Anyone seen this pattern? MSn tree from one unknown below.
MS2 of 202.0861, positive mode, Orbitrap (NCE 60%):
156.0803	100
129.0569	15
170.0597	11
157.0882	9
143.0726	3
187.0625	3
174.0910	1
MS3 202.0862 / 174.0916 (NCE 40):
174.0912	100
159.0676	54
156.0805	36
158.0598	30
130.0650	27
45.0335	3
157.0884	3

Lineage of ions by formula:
C12H12NO2+, minus CO gives C11H12NO+
Adduct: [M+H]+
Formula: C12H11NO2
Smiles: CC(C(=O)O)c1cnc2ccccc2c1
Name: 2-(quinolin-3-yl)propanoic acid
